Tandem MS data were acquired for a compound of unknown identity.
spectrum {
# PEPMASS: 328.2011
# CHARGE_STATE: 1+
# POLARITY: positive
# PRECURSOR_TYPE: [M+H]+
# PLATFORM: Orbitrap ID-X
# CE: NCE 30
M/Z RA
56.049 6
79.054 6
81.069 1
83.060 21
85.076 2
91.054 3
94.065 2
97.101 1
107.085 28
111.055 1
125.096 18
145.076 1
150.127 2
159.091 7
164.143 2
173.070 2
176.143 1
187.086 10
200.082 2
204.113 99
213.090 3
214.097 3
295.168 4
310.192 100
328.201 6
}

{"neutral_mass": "327.1947", "neutral_losses": "H2O (water) to 310.192", "formula": "C19H25N3O2", "smiles": "C1CCCC1CCC(=O)Nc1c(C)n(C)n(-c2ccccc2)c1=O"}
